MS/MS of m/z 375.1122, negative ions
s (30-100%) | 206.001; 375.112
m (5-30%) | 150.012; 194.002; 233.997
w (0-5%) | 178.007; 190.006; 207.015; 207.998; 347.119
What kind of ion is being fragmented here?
[M-H]-
Mass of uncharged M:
376.1190
Candidate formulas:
C16H24O8S (+0.8 ppm), C19H21ClN2O4 (+1.3 ppm), C16H25Cl2F3O2 (+2.9 ppm), C14H19ClF2N6O2 (-8.3 ppm); 130 CHNOPSFCl formulas within 10 ppm
Composition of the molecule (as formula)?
C19H21ClN2O4
Which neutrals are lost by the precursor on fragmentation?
CO (carbon monoxide) to 347.119
Anyone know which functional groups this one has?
ester; amide; benzene ring; indole; morpholine; aryl chloride
Propose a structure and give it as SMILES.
O=C(OCC(=O)N1CCOC2CCCCC21)c1cc2cc(Cl)ccc2[nH]1
MS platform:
Bruker timsTOF Pro 2
Collision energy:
20 eV
CCS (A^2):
188.6
